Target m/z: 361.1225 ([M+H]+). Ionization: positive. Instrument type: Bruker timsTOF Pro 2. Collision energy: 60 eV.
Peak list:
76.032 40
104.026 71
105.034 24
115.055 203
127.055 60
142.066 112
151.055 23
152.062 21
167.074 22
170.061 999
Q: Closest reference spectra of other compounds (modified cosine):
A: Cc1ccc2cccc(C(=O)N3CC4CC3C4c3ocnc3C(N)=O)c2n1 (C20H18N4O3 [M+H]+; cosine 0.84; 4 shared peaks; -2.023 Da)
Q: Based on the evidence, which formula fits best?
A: C18H20N2O4S
Q: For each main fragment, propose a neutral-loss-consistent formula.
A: 104.026 C7H4O+, 76.032 C6H4+
Q: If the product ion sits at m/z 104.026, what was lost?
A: C11H17N2O3S
Q: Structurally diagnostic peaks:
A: 105.034 = benzoyl
Q: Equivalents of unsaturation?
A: 10
Q: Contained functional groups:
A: amide; alcohol; sulfonamide; benzene ring; piperidine
Q: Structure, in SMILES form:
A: O=C(Nc1ccccc1)c1cccc(S(=O)(=O)N2CCCC(O)C2)c1
